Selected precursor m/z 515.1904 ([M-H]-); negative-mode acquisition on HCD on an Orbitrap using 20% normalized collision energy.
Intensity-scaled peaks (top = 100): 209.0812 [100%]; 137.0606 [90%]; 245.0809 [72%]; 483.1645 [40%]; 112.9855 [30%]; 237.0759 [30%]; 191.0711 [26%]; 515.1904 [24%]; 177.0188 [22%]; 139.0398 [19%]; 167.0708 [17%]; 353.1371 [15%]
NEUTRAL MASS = 516.1995
FORMULA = C27H32O10
FRAGMENTS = 245.0809 C14H13O4-, 209.0812 C11H13O4-, 137.0606 C8H9O2-
CLASS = Fatty Acyls / Eicosanoids
NP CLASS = Terpenoids / Triterpenoids / Limonoids
GROUPS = ester, lactone, ketone, alcohol, methoxy, furan, epoxide
SMILES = COC(=O)C(O)C1C2(C)CC3(O)C(C(=O)C2O)C24OC25CC(=O)OC(c2ccoc2)C5(C)CCC4C13C
MAIN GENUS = Khaya
